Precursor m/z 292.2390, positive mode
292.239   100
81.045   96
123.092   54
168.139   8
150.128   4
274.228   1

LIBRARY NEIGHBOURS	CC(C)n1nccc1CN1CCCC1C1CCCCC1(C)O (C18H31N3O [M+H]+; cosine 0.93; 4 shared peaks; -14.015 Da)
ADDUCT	[M+H]+
NEUTRAL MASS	291.2311
CANDIDATE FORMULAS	C17H29N3O (+2.3 ppm), C10H26FN9 (+7.6 ppm), C14H33N3OS (-9.3 ppm); 6 CHNOPSFCl formulas within 10 ppm
FORMULA	C17H29N3O
PRECURSOR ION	C17H30N3O+
SMILES	CC(C)n1nccc1CN1CCCC1C1CCCCC1O
INSTRUMENT	Bruker timsTOF Pro 2
COLLISION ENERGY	stepped 20/40/60 eV
CCS	170.7
